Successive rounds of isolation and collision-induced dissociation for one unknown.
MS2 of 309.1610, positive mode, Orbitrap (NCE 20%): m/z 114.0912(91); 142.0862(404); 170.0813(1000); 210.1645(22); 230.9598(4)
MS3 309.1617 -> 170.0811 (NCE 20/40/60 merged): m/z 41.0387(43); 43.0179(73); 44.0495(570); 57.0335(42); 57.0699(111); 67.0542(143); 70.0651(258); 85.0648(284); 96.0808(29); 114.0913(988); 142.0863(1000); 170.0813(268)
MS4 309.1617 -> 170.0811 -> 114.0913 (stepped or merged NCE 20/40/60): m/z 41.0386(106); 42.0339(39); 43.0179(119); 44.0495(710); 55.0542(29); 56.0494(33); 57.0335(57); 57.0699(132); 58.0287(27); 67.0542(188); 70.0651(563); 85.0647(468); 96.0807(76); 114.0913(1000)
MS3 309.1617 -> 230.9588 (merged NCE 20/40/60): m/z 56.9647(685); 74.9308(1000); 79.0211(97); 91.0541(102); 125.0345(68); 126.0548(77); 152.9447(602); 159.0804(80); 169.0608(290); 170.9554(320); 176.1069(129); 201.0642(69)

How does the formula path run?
C16H22FN2O3+ -(C8H10FN)-> C8H12NO3+ -(C2O2)-> C6H12NO+
{"adduct": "[M+H]+", "formula": "C16H21FN2O3", "smiles": "C(=O)(CN1CCCCC(O)C1=O)NCc1ccc(C)c(F)c1", "name": "N-[(3-fluoro-4-methylphenyl)methyl]-2-(3-hydroxy-2-oxoazepan-1-yl)acetamide"}
